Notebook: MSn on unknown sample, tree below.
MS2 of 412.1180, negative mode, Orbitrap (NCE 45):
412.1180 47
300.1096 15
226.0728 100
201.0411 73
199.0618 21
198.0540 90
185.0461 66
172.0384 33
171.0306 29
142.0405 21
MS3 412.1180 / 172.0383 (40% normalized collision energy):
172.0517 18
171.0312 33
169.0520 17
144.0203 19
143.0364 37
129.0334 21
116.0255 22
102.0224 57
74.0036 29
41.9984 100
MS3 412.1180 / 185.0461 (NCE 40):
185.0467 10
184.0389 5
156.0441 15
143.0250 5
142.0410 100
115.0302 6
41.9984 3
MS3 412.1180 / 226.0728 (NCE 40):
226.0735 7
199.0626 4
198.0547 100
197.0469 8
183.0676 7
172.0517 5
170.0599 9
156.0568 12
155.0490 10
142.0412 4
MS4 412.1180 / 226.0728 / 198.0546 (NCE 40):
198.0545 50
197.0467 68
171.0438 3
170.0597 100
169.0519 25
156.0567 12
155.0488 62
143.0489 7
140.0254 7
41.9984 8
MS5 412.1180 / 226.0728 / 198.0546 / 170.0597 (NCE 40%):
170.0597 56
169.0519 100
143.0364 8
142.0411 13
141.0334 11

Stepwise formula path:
C20H19ClN5O3-, minus C11H14ClNO2 gives C9H5N4O-
C20H19ClN5O3-, minus C9H11ClO2 gives C11H8N5O-, minus CH2N gives C10H6N4O-, minus CO gives C9H6N4-
Adduct	[M-H]-
Formula	C20H20ClN5O3
Smiles	CC(c1ccccc1Cl)N1CCN(c2cc3nc[nH]c(=O)c3cc2[N+](=O)[O-])CC1
